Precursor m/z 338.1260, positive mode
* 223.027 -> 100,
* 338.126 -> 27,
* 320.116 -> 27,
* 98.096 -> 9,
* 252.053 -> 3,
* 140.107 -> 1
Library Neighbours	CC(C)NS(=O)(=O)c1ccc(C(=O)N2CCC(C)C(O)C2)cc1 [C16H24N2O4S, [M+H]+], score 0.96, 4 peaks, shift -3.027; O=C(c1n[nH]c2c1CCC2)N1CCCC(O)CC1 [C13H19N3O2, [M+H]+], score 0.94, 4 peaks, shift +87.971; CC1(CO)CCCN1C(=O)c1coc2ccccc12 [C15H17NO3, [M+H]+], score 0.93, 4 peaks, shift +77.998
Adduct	[M+H]+
Formula	C16H20ClN3O3
Fragments	320.116 C16H19ClN3O2+, 223.027 C10H8ClN2O2+, 98.096 C6H12N+
Name	1-[4-chloro-3-(3-hydroxy-4-methylpiperidine-1-carbonyl)phenyl]imidazolidin-2-one
Smiles	CC1CCN(C(=O)c2cc(N3CCNC3=O)ccc2Cl)CC1O
Instrument	Orbitrap ID-X
Collision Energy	NCE 20
